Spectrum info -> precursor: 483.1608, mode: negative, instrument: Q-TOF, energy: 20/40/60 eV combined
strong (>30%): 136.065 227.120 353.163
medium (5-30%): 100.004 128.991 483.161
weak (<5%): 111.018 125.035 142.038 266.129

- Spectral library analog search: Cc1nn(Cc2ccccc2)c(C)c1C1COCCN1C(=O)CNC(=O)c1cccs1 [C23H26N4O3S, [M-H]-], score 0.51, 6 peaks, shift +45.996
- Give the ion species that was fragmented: [M-H]-
- Formula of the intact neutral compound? C25H26ClFN4O3
- Which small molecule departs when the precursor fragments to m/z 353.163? C6H4ClF
- Suggested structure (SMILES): Cc1nn(Cc2ccccc2)c(C)c1C1COCCN1C(=O)CNC(=O)c1c(F)cccc1Cl
- Identity: N-{2-[3-(1-benzyl-3,5-dimethyl-1H-pyrazol-4-yl)morpholin-4-yl]-2-oxoethyl}-2-chloro-6-fluorobenzamide
